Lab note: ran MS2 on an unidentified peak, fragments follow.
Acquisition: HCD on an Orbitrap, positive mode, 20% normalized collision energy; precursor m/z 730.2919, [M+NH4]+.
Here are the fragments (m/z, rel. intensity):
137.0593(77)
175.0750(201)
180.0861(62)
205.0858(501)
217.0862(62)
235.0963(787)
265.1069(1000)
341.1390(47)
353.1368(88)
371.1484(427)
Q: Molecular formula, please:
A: C33H44O17
Q: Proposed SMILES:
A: COc1cc(C2OCC3C(c4cc(OC)c(OC5OC(CO)C(O)C(O)C5O)c(OC)c4)OCC23)ccc1OC1OC(CO)C(O)C(O)C1O
Q: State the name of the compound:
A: (+)-Medioresinol Di-O-
